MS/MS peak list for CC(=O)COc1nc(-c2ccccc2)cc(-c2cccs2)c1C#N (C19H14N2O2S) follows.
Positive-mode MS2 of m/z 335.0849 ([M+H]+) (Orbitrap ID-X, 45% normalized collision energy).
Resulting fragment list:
(335.085, 4) = C19H15N2O2S+
(293.074, 5) = C17H13N2OS+
(292.067, 5) = C17H12N2OS+
(279.058, 100) = C16H11N2OS+
(266.063, 10) = C16H12NOS+
(264.047, 5) = C16H10NOS+
(261.048, 11) = C16H9N2S+
(248.052, 4) = C16H10NS+
(84.080, 4)
(75.044, 3) = C3H7O2+
(57.033, 7) = C3H5O+
